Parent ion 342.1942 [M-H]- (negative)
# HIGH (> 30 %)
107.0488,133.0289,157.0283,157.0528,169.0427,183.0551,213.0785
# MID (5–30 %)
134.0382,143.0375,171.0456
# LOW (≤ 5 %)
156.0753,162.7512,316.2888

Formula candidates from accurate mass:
C18H25N5O2 (+1.9 ppm), C16H30N3O3P (-2.9 ppm), C18H33NOS2 (+3.3 ppm), C13H31FN3O4P (-6.2 ppm); 29 CHNOPSFCl formulas within 10 ppm
Which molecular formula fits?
C18H25N5O2
Structural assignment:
c1cc(-n2nc(C)cc2C)ncc1NC(=O)N1CCCC(COC)C1
MS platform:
Bruker timsTOF Pro 2
Which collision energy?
60 eV
CCS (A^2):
206.1
